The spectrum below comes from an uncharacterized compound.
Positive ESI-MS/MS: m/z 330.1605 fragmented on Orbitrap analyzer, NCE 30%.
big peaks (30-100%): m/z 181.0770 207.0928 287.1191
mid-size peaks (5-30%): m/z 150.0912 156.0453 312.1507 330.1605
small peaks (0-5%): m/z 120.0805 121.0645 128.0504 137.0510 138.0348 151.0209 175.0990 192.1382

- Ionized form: [M+H]+
- Which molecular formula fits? C18H20FN3O2
- SMILES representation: COc1ccccc1N1CCN(C(=O)c2ccc(F)c(C)n2)CC1
